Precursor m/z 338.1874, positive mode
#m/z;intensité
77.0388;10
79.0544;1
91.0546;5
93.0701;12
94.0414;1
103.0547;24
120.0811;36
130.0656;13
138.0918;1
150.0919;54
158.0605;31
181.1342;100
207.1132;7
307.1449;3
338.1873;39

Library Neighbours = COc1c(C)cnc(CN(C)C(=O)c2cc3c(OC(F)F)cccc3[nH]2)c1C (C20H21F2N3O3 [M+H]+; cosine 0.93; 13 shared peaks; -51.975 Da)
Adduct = [M+H]+
Formula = C20H23N3O2
Fragments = 207.1132 C11H15N2O2+; 181.1342 C10H17N2O+; 158.0605 C10H8NO+; 150.0919 C9H12NO+; 130.0656 C9H8N+; 120.0811 C8H10N+; 103.0547 C8H7+; 77.0388 C6H5+
Smiles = COc1c(C)cnc(CN(C)C(=O)c2cc3ccc(C)cc3[nH]2)c1C
Instrument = Bruker timsTOF Pro 2
Collision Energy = 20/40/60 eV combined
Ccs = 187.6
